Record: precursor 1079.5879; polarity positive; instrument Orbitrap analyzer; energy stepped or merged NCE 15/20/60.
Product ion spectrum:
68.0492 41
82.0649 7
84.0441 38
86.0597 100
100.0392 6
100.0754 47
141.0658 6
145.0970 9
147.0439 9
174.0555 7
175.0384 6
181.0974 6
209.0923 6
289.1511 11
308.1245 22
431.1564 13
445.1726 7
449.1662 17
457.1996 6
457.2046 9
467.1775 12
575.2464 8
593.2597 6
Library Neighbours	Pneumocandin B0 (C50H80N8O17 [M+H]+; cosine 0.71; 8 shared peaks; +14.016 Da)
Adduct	[M+H]+
Formula	C51H82N8O17
Class	Organic acids and derivatives > Carboxylic acids and derivatives > Amino acids, peptides, and analogues
Np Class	Amino acids and Peptides / Oligopeptides / Cyclic peptides
Name	Pneumocandin A0
Smiles	C1(=O)C(C(O)CC(N)=O)NC(=O)C(C(O)C(O)c2ccc(O)cc2)NC(=O)C2CC(O)CN2C(=O)C(C(C)O)NC(=O)C(NC(=O)CCCCCCCCC(C)CC(C)CC)CC(O)C(O)NC(=O)C2C(O)C(C)CN12
Reported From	Glarea lozoyensis
